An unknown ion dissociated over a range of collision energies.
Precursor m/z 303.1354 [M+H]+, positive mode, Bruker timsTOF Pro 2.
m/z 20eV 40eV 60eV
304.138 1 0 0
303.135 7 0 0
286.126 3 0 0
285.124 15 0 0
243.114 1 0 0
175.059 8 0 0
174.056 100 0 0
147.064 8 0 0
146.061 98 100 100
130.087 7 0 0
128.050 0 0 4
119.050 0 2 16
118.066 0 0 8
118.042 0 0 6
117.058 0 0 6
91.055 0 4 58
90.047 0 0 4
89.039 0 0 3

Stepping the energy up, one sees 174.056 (C10H8NO2+) lose its lead to 146.061 (C9H8NO+).
Question: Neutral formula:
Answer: C16H18N2O4
Question: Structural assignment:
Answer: O=C(O)CC1CCCN1C(=O)CN1Cc2ccccc2C1=O
